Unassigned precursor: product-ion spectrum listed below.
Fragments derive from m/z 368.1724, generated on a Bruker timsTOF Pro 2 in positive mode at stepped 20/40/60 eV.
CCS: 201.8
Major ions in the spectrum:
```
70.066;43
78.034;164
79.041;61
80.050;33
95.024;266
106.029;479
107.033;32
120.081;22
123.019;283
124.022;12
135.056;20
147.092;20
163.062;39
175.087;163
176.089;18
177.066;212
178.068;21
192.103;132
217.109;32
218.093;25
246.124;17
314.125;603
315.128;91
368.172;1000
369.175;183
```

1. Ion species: [M+H]+
2. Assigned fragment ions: 314.125 C15H16N5O3+, 177.066 C9H9N2O2+, 175.087 C10H11N2O+, 123.019 C5H3N2O2+, 106.029 C6H4NO+, 95.024 C4H3N2O+, 78.034 C5H4N+, 70.066 C4H8N+
3. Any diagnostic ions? 70.066 = pyrrolinium (proline/pyrrolidine immonium)
4. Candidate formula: C19H21N5O3
5. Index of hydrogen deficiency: 12
6. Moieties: amide; pyridine; pyrrolidine
7. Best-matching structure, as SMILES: O=C(NC1CCN(C(=O)c2ccncc2)C1)c1cnc(OCC2CC2)cn1
